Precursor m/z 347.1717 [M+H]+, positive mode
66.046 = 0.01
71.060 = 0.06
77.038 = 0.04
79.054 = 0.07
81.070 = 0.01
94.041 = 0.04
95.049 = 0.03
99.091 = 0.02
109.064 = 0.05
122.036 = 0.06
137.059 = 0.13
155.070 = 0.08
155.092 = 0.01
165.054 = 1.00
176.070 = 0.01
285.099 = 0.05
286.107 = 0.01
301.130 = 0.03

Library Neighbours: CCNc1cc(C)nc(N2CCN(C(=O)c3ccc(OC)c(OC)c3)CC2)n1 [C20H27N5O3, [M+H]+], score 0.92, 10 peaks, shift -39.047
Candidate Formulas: C17H22N4O4 (+0.9 ppm), C14H29ClF2N2OS (-3.7 ppm), C19H29Cl2F (+4.0 ppm), C16H26O8 (+4.8 ppm); 29 CHNOPSFCl formulas within 5 ppm
Formula: C17H22N4O4
Fragments: 285.099 C14H13N4O3+; 165.054 C9H9O3+; 137.059 C8H9O2+; 109.064 C7H9O+; 79.054 C6H7+; 77.038 C6H5+
Diagnostic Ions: 77.038 = phenyl
Smiles: CCOc1ncc(NC(=O)c2ccc(OC)c(OC)c2)c(N(C)C)n1
Instrument: Orbitrap ID-X
Collision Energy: NCE 60
